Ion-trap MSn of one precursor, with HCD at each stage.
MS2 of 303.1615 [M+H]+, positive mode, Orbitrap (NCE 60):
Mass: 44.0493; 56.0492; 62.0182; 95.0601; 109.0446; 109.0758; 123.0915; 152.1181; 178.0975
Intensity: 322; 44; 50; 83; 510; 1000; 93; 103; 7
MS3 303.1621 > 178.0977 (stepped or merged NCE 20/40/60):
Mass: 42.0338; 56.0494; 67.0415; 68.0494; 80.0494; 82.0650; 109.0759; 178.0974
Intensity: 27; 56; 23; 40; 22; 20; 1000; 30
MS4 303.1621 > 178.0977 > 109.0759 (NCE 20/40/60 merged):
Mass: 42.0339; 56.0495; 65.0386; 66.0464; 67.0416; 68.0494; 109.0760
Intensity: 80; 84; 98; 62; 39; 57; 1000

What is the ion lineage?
C16H20FN4O+ -(C7H8FN)-> C9H12N3O+ -(C3H3NO)-> C6H9N2+
Question: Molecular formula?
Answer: C16H19FN4O
Question: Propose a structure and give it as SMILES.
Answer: Cn1ncc2c1CCCN(C(=O)NCc1ccc(F)cc1)C2
